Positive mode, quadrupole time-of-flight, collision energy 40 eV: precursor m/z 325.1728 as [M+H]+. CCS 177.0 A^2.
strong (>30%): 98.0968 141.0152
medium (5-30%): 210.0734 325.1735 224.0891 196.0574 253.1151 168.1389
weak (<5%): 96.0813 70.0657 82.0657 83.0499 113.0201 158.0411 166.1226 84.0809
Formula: C17H22F2N2O2
Smiles: O=C(NC1CCN(CC2CCOC2)CC1)c1cc(F)cc(F)c1
